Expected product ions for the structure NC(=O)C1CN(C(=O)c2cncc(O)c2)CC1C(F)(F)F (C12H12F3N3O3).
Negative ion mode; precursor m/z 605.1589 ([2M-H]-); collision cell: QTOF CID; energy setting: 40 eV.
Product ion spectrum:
intense (above 30% of base peak) at m/z 282.069 [C12H10F2N3O3-].
moderate (5-30%) at m/z 137.036 [C6H5N2O2-], 149.035 [C7H5N2O2-], 239.064 [C11H9F2N2O2-], 242.057 [C12H8N3O3-], 302.076 [C12H11F3N3O3-].
faint (below 5%) at m/z 259.070 [C11H10F3N2O2-], 262.063 [C12H9FN3O3-].
Ion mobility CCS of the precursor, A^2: 225.6
